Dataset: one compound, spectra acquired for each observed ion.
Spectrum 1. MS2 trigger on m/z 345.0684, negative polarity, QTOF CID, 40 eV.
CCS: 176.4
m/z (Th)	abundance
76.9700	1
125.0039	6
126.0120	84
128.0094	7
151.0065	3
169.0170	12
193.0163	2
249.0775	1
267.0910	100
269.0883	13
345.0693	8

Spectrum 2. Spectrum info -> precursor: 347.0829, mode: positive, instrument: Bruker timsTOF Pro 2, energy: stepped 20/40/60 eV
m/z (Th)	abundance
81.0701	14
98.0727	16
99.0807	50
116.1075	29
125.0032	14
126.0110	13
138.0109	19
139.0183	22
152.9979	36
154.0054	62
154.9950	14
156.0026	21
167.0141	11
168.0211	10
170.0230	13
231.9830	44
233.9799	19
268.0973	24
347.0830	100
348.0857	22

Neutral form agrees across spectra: 346.0757 from 345.0684 as [M-H]-, 346.0756 from 347.0829 as [M+H]+.
Suggest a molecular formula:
C14H19ClN2O4S
Which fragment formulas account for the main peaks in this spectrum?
from the [M+H]+ precursor, 231.9830 C8H7ClNO3S+, 154.0054 C7H5ClNO+, 138.0109 C7H5ClN+, 116.1075 C6H14NO+, 99.0807 C6H11O+
Molecule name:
5-chloro-2-methanesulfonamido-N-[1-(oxolan-2-yl)ethyl]benzamide
Annotation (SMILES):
CC(NC(=O)c1cc(Cl)ccc1NS(C)(=O)=O)C1CCCO1
